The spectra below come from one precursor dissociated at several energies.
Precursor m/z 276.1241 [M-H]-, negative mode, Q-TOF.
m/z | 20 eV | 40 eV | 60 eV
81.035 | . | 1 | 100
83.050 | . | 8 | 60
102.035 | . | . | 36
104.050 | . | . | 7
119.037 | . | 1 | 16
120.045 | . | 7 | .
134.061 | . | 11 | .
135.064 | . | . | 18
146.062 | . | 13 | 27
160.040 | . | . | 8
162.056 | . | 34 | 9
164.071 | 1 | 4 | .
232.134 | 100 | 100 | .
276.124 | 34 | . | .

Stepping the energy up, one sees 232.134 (C14H18NO2-) lose its lead to 81.035 (C5H5O-).
fragments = 232.134 C14H18NO2-; 162.056 C9H8NO2-; 146.062 C9H8NO-; 134.061 C8H8NO-; 119.037 C7H5NO-; 102.035 C7H4N-; 83.050 C5H7O-; 81.035 C5H5O-
formula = C15H19NO4
smiles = O=C(O)c1ccc(C(=O)NCCOC2CCCC2)cc1
